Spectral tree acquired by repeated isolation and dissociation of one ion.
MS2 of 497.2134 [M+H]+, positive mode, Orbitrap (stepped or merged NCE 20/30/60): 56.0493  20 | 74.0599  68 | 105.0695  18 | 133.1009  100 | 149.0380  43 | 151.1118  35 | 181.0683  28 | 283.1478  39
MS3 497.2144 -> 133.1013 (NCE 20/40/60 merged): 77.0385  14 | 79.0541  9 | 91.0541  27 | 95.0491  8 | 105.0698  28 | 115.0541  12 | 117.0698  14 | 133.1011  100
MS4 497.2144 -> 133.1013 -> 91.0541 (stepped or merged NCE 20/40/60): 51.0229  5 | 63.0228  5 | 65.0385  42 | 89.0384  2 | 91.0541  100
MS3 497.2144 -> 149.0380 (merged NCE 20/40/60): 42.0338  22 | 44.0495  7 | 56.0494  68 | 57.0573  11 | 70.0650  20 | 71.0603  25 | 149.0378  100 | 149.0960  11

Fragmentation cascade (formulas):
C24H37N2O5S2+ -(C14H24N2O5S2)-> C10H13+ -(C3H6)-> C7H7+
C24H37N2O5S2+ -(C20H28O3S)-> C4H9N2O2S+
Formula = C24H36N2O5S2
Smiles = Cc1cc(C)c(C)c(S(=O)(=O)NCCN(CCO)S(=O)(=O)c2c(C)c(C)cc(C)c2C)c1C
